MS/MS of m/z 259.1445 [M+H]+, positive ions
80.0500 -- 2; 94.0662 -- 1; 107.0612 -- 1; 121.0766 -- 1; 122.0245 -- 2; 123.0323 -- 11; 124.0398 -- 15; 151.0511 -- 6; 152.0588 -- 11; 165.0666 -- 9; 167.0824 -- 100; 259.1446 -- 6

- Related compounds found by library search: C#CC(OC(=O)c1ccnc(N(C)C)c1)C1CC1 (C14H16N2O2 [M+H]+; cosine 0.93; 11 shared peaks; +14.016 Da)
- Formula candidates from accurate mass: C7H20ClFN6O (+0.4 ppm), C6H20FN6O2P (+1.1 ppm), C15H18N2O2 (+1.5 ppm), C10H19ClN6 (+4.8 ppm); 13 CHNOPSFCl formulas within 10 ppm
- What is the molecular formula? C15H18N2O2
- Label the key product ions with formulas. 167.0824 C8H11N2O2+, 165.0666 C8H9N2O2+, 152.0588 C7H8N2O2+, 124.0398 C6H6NO2+, 123.0323 C6H5NO2+
- Candidate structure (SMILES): n1ccc(C(=O)OC(CC#C)C2CC2)cc1N(C)C
- Instrument: Bruker timsTOF Pro 2
- CE: stepped 20/40/60 eV
- Collision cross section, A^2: 164.9
